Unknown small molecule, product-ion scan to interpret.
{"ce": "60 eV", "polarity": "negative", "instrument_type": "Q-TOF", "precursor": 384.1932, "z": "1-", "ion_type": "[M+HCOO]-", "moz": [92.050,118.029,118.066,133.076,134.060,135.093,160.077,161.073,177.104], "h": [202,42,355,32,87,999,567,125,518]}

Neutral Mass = 339.1947
Fragments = 177.104 C10H13N2O-; 160.077 C10H10NO-; 135.093 C8H11N2-
Formula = C20H25N3O2
Rdbe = 10
Groups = amide, urea, benzene ring
Smiles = CC(=O)Nc1cccc(C(C)NC(=O)NC(C)c2ccccc2C)c1
